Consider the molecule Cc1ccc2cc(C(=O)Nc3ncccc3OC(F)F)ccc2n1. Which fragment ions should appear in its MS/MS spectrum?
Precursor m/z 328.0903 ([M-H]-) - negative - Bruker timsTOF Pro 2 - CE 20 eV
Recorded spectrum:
	119.0256 <14>
	260.0838 <5>
	278.0935 <100>
	288.0773 <3>
	328.0916 <35>
